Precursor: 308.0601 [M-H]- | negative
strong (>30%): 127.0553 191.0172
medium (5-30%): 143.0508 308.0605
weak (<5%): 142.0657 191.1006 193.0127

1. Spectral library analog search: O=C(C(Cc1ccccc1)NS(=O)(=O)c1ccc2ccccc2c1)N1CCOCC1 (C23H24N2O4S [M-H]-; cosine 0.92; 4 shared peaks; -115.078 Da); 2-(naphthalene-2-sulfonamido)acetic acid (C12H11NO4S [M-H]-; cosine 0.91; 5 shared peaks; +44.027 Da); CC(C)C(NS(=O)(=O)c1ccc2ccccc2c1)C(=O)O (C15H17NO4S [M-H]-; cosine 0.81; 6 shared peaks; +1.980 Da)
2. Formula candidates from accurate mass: C11H17Cl2F4N (-0.1 ppm), C10H11F4N5S (+0.8 ppm), C14H15NO5S (+0.9 ppm), C7H12F5N5OS (-2.9 ppm), C11H17Cl2N3O3 (+8.7 ppm); 60 CHNOPSFCl formulas within 10 ppm
3. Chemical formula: C14H15NO5S
4. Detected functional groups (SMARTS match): carboxylic acid, alcohol, sulfonamide, benzene ring
5. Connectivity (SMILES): CC(O)C(NS(=O)(=O)c1ccc2ccccc2c1)C(=O)O
6. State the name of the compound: 3-hydroxy-2-(naphthalene-2-sulfonamido)butanoic acid
7. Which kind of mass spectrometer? Bruker timsTOF Pro 2
8. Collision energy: stepped 20/40/60 eV
9. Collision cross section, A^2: 169.6
